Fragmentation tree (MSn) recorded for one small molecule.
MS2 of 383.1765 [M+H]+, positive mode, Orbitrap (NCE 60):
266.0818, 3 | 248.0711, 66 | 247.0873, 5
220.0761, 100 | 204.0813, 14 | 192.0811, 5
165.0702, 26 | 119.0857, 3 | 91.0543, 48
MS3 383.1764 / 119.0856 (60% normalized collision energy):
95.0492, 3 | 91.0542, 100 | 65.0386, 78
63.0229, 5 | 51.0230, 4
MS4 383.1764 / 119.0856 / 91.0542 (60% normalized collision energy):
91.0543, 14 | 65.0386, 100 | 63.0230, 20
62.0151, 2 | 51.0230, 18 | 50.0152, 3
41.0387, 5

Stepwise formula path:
C25H23N2O2+, minus C16H12N2O2 gives C9H11+, minus C2H4 gives C7H7+
Identify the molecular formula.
C25H22N2O2
SMILES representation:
CCC(NC(=O)c1c(O)c(-c2ccccc2)nc2ccccc12)c1ccccc1
